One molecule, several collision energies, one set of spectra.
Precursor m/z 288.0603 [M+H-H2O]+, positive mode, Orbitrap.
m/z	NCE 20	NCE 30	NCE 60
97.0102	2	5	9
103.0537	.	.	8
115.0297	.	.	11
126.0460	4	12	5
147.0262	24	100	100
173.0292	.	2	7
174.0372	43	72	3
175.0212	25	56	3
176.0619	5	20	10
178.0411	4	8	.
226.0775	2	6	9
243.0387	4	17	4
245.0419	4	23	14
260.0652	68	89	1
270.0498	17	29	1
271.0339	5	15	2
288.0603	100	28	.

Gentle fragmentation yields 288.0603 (C14H11FN3OS+) as the main ion, while stronger fragmentation makes 147.0262 (C9H7S+) the main ion.
FRAGMENTS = 271.0339 C14H8FN2OS+, 270.0498 C14H9FN3S+, 260.0652 C13H11FN3S+, 176.0619 C9H7FN3+, 175.0212 C10H7OS+, 174.0372 C10H8NS+, 147.0262 C9H7S+, 126.0460 C5H5FN3+
FORMULA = C14H12FN3O2S
SMILES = OC(CNc1ncc(F)cn1)(c1ccoc1)c1cccs1
